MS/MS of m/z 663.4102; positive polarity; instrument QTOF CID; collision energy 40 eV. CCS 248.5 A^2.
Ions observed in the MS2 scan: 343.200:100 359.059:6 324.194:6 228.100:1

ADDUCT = [2M+Na]+
FORMULA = C18H28N2O3
PRECURSOR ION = C36H56N4NaO6+
NAME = 3-[1-(2,6-dimethylphenoxy)propan-2-yl]-1-methyl-1-(oxan-4-yl)urea
SMILES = Cc1cccc(C)c1OCC(C)NC(=O)N(C)C1CCOCC1
